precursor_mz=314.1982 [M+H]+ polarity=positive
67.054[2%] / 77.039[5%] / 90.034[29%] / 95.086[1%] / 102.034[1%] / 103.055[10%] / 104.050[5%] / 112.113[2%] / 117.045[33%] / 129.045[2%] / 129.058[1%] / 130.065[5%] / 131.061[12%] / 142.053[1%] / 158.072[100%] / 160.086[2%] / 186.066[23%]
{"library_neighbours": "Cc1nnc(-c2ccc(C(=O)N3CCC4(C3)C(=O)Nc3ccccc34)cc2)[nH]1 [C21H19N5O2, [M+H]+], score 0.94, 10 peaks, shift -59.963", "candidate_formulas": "C17H23N5O (+2.1 ppm), C15H28N3O2P (-3.2 ppm), C12H23F4N5 (+6.3 ppm), C14H29F2NO2S (+7.1 ppm), C10H28N5O4P (+9.7 ppm); 17 CHNOPSFCl formulas within 10 ppm", "formula": "C17H23N5O", "fragments": "186.066 C10H8N3O+, 158.072 C9H8N3+, 90.034 C6H4N+", "smiles": "Cc1nnc(-c2ccc(C(=O)N3CCCC(C)C3CN)cc2)[nH]1", "name": "1-{3-methyl-1-[4-(5-methyl-4H-1,2,4-triazol-3-yl)benzoyl]piperidin-2-yl}methanamine", "instrument": "Bruker timsTOF Pro 2", "collision_energy": "60 eV", "ccs": "185.5"}
